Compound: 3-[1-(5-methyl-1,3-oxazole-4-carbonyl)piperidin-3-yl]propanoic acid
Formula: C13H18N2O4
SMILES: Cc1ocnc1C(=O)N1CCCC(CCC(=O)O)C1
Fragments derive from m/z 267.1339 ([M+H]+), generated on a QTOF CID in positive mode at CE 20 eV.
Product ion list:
pic 110.024 intensité 100,
pic 123.081 intensité 2,
pic 140.107 intensité 4,
pic 205.098 intensité 50,
pic 231.114 intensité 4,
pic 249.124 intensité 71,
pic 267.135 intensité 26
CCS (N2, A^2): 155.5
